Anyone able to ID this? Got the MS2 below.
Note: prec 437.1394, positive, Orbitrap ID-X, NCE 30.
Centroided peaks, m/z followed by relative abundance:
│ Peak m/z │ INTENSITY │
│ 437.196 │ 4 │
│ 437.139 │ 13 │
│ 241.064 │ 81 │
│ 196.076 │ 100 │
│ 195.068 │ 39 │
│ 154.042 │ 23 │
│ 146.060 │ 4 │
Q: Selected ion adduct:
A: [M+H]+
Q: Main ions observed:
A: 241.064 C10H13N2O3S+, 195.068 C10H12ClN2+, 154.042 C8H9ClN+
Q: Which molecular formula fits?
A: C20H25ClN4O3S
Q: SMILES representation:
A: CCN1CCCn2cc(S(=O)(=O)N3CCN(c4ccc(Cl)cc4)CC3)cc2C1=O
Q: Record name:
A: 8-{[4-(4-CHLOROPHENYL)PIPERAZIN-1-YL]SULFONYL}-2-ETHYL-1H,2H,3H,4H,5H-PYRROLO[1,2-A][1,4]DIAZEPIN-1-ONE
